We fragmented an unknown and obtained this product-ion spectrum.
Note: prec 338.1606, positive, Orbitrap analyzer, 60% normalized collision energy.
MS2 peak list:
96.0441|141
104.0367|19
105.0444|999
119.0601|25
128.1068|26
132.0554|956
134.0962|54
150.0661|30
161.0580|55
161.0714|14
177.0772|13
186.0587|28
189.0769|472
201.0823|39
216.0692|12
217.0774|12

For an [M+H]+ ion, the uncharged species has mass 338.1606 - 1.0073 = 337.1533 Da.
Only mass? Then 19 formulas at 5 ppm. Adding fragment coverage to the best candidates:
C13H20ClN9 +0.9 ppm, 89%
C18H19N5O2 -1.6 ppm, 96%
C9H21FN9O2P -2.0 ppm, 67%
C13H19F4N5O +2.2 ppm, 48%
C13H22F3N5S -4.4 ppm, 38%
The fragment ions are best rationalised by C18H19N5O2 (delta -1.6 ppm, RDBE 12).
MS2 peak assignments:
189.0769 C9H9N4O+, loss of C9H11NO
134.0962 C9H12N+, loss of C9H8N4O2
Formula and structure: C18H19N5O2; c1cc(C)c(C)c(NC(=O)Cn2nc(-c3ccccn3)n(C)c2=O)c1
